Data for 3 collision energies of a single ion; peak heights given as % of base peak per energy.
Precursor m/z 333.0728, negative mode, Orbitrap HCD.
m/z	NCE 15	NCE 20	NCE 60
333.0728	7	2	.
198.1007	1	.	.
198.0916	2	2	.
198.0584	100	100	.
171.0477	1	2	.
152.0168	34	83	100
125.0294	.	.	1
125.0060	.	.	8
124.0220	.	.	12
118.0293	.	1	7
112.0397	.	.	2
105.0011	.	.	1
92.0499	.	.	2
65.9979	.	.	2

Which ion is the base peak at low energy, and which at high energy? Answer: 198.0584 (C9H12NO2S-) and 152.0168 (C7H6NOS-), respectively.
Question: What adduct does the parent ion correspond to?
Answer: [M-H]-
Question: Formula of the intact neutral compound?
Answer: C16H18N2O2S2
Question: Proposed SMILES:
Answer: CCOC(=O)c1c(NC(=S)Nc2ccccc2)sc(C)c1C
